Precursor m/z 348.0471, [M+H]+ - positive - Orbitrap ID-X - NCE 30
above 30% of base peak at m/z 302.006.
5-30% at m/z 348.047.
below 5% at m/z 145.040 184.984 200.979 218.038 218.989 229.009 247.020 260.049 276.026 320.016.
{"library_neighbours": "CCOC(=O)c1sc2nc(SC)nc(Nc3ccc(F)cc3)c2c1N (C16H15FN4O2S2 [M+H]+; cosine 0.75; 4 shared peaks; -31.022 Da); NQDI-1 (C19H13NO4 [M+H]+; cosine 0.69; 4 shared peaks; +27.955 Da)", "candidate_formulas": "C15H13N3O3S2 (0.0 ppm), C9H10ClF4N5O3 (-2.9 ppm), C10H13F3NO7P (+4.8 ppm); 60 CHNOPSFCl formulas within 5 ppm", "formula": "C15H13N3O3S2", "fragments": "302.006 C13H8N3O2S2+", "smiles": "CCOC(=O)c1cnc(SC)nc1Sc1nc2ccccc2o1", "name": "ethyl 4-(1,3-benzoxazol-2-ylsulfanyl)-2-(methylsulfanyl)-5-pyrimidinecarboxylate"}
